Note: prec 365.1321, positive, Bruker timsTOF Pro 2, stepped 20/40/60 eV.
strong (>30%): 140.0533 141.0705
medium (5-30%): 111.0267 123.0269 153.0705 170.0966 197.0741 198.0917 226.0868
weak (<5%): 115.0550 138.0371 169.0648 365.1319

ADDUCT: [M+H]+
NEUTRAL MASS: 364.1245
PRECURSOR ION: C21H21N2O2S+
FORMULA: C21H20N2O2S
SMILES: O=C(Cc1cccc2ccccc12)NCC(=O)N1CCc2sccc2C1
